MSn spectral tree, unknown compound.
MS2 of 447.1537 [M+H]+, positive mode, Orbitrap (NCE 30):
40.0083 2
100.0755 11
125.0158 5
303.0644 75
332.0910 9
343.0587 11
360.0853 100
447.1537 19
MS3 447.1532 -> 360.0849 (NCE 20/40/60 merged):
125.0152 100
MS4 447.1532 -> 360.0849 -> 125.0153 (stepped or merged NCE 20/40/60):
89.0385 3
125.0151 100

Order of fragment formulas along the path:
C20H24ClN6O4+ -(C4H9NO)-> C16H15ClN5O3+ -(C9H9N5O3)-> C7H6Cl+
- State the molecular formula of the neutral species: C20H23ClN6O4
- Proposed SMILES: C1COCCN1Cc1nc2c(c(=O)n(Cc3ccc(Cl)cc3)c(=O)n2C)n1CC(N)=O
